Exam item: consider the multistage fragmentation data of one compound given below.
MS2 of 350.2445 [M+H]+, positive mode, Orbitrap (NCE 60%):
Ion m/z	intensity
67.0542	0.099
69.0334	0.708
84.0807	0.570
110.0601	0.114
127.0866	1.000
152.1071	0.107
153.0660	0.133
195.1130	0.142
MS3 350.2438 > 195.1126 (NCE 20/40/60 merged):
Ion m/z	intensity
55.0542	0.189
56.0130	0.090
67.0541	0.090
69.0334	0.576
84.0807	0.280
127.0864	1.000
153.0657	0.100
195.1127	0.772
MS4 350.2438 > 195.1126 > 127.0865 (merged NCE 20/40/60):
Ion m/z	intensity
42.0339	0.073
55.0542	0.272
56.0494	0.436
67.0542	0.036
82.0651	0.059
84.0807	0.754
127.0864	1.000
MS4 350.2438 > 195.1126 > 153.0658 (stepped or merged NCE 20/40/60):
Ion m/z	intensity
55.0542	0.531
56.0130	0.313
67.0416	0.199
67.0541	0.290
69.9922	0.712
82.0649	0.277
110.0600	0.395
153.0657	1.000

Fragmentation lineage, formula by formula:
C19H32N3O3+ -(C9H17NO)-> C10H15N2O2+ -(C4H4O)-> C6H11N2O+
C19H32N3O3+ -(C9H17NO)-> C10H15N2O2+ -(C3H6)-> C7H9N2O2+
Q: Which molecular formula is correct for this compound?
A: C19H31N3O3
Q: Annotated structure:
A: C1=C(C(C)(C)CNC(=O)NC2CCN(C(=O)C3CC3)CC2)CCOC1
